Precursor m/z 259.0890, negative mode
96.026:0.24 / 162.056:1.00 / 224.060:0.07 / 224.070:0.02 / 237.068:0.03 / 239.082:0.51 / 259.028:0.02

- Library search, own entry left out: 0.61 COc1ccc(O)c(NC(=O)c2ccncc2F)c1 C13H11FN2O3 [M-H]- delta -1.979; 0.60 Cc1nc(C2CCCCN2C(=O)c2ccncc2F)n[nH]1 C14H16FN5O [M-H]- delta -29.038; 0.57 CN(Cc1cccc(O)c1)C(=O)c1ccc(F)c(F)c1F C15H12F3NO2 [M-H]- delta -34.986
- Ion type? [M-H]-
- Possible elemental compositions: C14H13FN2O2 (+0.7 ppm), C6H17FN4O4S (+3.2 ppm), C9H14ClFN6 (+3.9 ppm), C13H18ClFO2 (-6.4 ppm), C7H10F2N8O (+6.6 ppm); 23 CHNOPSFCl formulas within 10 ppm
- What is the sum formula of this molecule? C14H13FN2O2
- Fragment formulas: 239.082 C14H11N2O2-; 224.060 C13H8N2O2-; 162.056 C9H8NO2-; 96.026 C5H3FN-
- Top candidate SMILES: Cc1ccc(NC(=O)c2ccncc2F)c(C)c1O
- Instrument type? Bruker timsTOF Pro 2
- CE: 20 eV
- CCS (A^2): 159.6
